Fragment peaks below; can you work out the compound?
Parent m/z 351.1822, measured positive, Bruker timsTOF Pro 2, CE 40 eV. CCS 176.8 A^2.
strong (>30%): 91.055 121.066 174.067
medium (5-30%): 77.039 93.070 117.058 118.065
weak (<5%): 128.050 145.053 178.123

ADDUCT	[M+H]+
FORMULA	C20H22N4O2
SMILES	COc1ccccc1CN(Cc1c(O)nnn1-c1ccccc1)C1CC1
